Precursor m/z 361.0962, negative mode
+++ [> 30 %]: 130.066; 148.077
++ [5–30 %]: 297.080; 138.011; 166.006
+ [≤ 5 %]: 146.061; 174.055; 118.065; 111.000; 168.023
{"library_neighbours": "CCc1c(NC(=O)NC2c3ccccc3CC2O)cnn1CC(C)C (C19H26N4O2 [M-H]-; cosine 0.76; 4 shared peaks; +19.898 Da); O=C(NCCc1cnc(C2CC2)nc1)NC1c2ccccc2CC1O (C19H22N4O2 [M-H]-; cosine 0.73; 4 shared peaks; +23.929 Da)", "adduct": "[M+HCOO]-", "neutral_mass": "316.0979", "candidate_formulas": "C17H17ClN2O2 (+0.4 ppm), C16H17N2O3P (+1.0 ppm), C7H15ClF2N8O2 (+1.7 ppm); 59 CHNOPSFCl formulas within 10 ppm", "formula": "C17H17ClN2O2", "fragments": "297.080 C17H14ClN2O-; 166.006 C8H5ClNO-; 148.077 C9H10NO-; 138.011 C7H5ClN-; 130.066 C9H8N-", "smiles": "O=C(NCc1cccc(Cl)c1)NC1c2ccccc2CC1O", "instrument": "Bruker timsTOF Pro 2", "collision_energy": "40 eV", "ccs": "187.8"}
